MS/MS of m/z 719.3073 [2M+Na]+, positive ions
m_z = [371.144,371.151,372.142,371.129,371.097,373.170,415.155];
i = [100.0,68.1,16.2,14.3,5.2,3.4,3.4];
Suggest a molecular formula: C20H20N4O2. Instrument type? Bruker timsTOF Pro 2. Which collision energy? 20 eV. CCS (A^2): 253.2.
